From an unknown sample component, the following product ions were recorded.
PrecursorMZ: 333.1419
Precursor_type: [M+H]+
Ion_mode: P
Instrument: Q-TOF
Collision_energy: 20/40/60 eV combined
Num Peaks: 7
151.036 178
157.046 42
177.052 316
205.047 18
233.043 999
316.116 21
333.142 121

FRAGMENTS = 233.043 C13H7F2O2+; 177.052 C11H7F2+
FORMULA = C18H18F2N2O2
SMILES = C(=O)(c1ccc(Oc2ccc(F)cc2F)cc1)N1CCC(N)CC1
